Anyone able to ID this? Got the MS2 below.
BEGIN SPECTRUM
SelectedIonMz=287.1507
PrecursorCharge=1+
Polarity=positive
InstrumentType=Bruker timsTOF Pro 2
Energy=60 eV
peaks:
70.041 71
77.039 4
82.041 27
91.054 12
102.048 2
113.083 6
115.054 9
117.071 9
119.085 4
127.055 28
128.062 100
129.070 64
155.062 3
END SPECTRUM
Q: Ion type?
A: [M+H]+
Q: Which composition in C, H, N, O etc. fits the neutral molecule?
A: C15H18N4O2
Q: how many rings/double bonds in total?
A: 9
Q: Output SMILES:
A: CN(Cc1nnc[nH]1)C(=O)C1(O)CCc2ccccc2C1
